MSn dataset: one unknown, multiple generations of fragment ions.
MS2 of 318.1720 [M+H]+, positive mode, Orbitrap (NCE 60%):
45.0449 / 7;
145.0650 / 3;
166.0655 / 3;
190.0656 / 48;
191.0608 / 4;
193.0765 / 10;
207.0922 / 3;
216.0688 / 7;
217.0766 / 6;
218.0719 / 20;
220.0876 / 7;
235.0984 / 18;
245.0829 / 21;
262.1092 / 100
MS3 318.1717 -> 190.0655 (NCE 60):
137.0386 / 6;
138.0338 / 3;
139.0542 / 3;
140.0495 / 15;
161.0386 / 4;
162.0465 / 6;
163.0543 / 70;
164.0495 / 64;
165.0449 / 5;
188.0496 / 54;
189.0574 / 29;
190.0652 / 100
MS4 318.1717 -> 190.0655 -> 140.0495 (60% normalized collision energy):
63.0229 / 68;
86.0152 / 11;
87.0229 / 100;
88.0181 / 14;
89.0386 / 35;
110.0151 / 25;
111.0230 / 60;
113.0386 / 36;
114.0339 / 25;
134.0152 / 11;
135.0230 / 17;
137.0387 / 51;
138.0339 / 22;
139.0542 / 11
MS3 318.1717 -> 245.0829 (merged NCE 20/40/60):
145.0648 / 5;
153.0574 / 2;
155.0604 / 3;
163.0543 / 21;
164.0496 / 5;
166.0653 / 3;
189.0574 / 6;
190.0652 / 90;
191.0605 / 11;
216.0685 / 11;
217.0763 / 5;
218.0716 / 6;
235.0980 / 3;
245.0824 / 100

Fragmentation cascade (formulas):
C19H20N5+ -(C4H11N)-> C15H9N4+
{"formula": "C19H19N5", "smiles": "CC(C)(C)n1nc(-c2cccc3ccccc23)c2c(N)ncnc21"}
